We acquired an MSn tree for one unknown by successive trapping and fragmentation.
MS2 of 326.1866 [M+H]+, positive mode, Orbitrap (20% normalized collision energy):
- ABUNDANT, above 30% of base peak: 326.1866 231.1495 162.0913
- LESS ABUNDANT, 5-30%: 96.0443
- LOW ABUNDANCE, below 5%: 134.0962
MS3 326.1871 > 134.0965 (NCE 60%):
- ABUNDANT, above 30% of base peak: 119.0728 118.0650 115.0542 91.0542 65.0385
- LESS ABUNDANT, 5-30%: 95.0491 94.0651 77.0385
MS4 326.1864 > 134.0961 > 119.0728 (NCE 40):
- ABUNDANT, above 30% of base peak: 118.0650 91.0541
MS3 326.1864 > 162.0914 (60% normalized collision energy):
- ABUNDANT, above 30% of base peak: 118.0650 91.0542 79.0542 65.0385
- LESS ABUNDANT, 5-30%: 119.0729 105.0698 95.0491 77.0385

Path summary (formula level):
C19H24N3O2+ -(C10H12N2O2)-> C9H12N+ -(CH3)-> C8H9N+
C19H24N3O2+ -(C9H12N2O)-> C10H12NO+
Question: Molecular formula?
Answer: C19H23N3O2
Question: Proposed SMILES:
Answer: Cc1nc(C(C)C)ccc1C(=O)N1CCC(Oc2ccccn2)C1
